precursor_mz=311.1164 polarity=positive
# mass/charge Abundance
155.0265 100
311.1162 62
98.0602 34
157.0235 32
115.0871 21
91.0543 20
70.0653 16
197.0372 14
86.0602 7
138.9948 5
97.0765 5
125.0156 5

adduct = [M+H]+
neutral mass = 310.1084
formula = C15H19ClN2O3
fragments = 155.0265 C8H8ClO+, 115.0871 C5H11N2O+, 98.0602 C5H8NO+, 91.0543 C7H7+, 70.0653 C4H8N+
smiles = COC(=O)CC(NC(=O)C1CCNC1)c1ccc(Cl)cc1
instrument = Bruker timsTOF Pro 2
collision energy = stepped 20/40/60 eV
ccs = 179.3
